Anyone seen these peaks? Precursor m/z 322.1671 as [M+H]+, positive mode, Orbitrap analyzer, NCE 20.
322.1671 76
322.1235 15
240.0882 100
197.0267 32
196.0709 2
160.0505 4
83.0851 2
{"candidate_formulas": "C10H21ClFN9 (+1.8 ppm), C18H19N5O (+2.7 ppm), C10H23F4N5S (-3.8 ppm); 15 CHNOPSFCl formulas within 5 ppm", "formula": "C18H19N5O", "fragments": "240.0882 C12H10N5O+; 160.0505 C8H6N3O+", "groups": "amide, benzene ring, imidazole, pyrimidine", "smiles": "O=C(Nc1nc2ccccc2n1C1CCCCC1)c1ccncn1"}
